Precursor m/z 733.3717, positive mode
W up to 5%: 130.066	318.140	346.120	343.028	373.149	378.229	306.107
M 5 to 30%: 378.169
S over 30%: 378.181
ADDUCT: [2M+Na]+
FORMULA: C20H25N3O3
SMILES: C1COCC12COCCN2C(=O)c1ccc(Cn2nc(C)cc2C)cc1
INSTRUMENT: Bruker timsTOF Pro 2
COLLISION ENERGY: 60 eV
CCS: 259.9
